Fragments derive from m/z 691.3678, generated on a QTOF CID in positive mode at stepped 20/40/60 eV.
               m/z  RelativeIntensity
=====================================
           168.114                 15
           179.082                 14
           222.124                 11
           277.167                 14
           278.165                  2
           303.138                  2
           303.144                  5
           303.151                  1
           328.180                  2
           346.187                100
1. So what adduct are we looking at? [2M+H]+
2. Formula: C17H23N5O3
3. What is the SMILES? CC1Cc2c(C(=O)N3CCN(Cc4ccon4)CC3)n[nH]c2C(C)O1
